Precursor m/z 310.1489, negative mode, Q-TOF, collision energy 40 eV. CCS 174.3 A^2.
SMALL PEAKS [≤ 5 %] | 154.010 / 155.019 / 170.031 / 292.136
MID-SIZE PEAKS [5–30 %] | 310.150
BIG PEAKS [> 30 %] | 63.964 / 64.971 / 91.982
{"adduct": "[M-H]-", "neutral_mass": "311.1555", "precursor_ion": "C16H24NO3S-", "fragments": "91.982 CH2NO2S-; 64.971 HO2S-; 63.964 O2S-", "formula": "C16H25NO3S", "rdbe": "5", "groups": "alcohol, sulfonamide, benzene ring", "name": "N-{[1-(2-hydroxyethyl)cyclohexyl]methyl}-1-phenylmethanesulfonamide", "smiles": "O=S(=O)(Cc1ccccc1)NCC1(CCO)CCCCC1"}
